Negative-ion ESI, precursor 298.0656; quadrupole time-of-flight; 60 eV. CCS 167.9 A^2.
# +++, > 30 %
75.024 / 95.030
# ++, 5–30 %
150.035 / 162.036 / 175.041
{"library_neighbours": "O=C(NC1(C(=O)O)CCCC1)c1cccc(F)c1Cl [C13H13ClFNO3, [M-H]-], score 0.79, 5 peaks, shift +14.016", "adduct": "[M-H]-", "formula": "C14H15ClFNO3", "fragments": "162.036 C9H5FNO-, 150.035 C8H5FNO-, 95.030 C6H4F-, 75.024 C6H3-", "smiles": "O=C(NC1(C(=O)O)CCCCC1)c1cccc(F)c1Cl"}
